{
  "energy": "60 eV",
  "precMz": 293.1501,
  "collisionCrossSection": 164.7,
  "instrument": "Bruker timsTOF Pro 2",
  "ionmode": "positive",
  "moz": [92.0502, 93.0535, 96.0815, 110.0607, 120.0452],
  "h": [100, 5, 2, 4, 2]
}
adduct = [M+H]+
formula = C15H20N2O4
precursor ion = C15H21N2O4+
fragments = 110.0607 C6H8NO+, 92.0502 C6H6N+
groups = carboxylic acid, amide, pyridine
smiles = Cc1cccc(C(=O)N(CCC(=O)O)CC2CCCO2)n1
name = 3-[1-(6-methylpyridin-2-yl)-N-[(oxolan-2-yl)methyl]formamido]propanoic acid
